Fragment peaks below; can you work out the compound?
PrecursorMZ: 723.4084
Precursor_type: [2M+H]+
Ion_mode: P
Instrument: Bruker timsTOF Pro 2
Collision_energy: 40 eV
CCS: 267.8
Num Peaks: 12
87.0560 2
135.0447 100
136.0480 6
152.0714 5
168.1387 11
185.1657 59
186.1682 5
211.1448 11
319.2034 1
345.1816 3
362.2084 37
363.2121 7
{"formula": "C19H27N3O4", "smiles": "O=C(CC1CCCCC1)NCCNC(=O)NCc1ccc2c(c1)OCO2"}
